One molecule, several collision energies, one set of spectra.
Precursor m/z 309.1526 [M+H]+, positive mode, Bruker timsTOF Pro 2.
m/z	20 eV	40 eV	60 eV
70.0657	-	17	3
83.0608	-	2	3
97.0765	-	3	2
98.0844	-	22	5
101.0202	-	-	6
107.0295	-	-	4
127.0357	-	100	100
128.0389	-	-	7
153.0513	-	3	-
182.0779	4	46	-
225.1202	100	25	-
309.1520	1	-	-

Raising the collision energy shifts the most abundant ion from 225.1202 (C12H15F2N2+) to 127.0357 (C7H5F2+).
Best-fit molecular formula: C15H18F2N4O. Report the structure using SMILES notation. Cc1noc(C2CN(Cc3cccc(F)c3F)CCN2C)n1. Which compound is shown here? 4-[(2,3-difluorophenyl)methyl]-1-methyl-2-(3-methyl-1,2,4-oxadiazol-5-yl)piperazine.
